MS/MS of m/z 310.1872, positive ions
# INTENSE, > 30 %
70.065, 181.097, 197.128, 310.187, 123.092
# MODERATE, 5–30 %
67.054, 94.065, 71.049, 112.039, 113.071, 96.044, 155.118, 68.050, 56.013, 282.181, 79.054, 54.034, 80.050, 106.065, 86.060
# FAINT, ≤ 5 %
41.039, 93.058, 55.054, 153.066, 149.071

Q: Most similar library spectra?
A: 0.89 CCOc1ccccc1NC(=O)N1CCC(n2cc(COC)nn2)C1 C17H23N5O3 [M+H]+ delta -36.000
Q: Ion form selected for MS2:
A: [M+H]+
Q: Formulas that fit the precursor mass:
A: C12H25F2N5S (+0.2 ppm), C14H23N5O3 (-0.5 ppm), C9H24ClN9O (+2.2 ppm); 6 CHNOPSFCl formulas within 5 ppm
Q: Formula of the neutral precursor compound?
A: C14H23N5O3
Q: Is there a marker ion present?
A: 70.065 = pyrrolinium (proline/pyrrolidine immonium)
Q: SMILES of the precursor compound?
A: COCc1cn(C2CCN(C(=O)NC3CCOCC3)C2)nn1
Q: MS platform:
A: Orbitrap ID-X
Q: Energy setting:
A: NCE 15/20/60 merged
